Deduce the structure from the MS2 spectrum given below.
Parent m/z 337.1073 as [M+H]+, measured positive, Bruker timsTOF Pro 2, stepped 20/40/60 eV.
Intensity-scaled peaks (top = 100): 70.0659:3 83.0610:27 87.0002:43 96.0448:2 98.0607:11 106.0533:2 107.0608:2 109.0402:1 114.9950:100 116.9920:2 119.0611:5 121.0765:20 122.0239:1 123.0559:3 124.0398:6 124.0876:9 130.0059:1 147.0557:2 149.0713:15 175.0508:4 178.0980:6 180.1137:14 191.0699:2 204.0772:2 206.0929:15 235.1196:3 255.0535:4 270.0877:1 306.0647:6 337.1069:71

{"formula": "C15H17ClN4O3", "smiles": "CN1C(=O)CC(C(=O)NCc2ccc(Cl)o2)C1c1nccn1C", "name": "(2S,3S)-N-[(5-chlorofuran-2-yl)methyl]-1-methyl-2-(1-methyl-1H-imidazol-2-yl)-5-oxopyrrolidine-3-carboxamide"}
